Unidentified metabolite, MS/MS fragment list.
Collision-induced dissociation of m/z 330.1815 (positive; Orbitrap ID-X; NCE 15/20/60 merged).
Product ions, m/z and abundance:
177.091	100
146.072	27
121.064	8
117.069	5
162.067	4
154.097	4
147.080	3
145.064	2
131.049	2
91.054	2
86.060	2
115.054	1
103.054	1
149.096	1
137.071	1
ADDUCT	[M+H]+
FORMULA	C18H23N3O3
SMILES	COc1cc2c(cc1OC)C(NC(=O)CCCn1cccn1)CC2
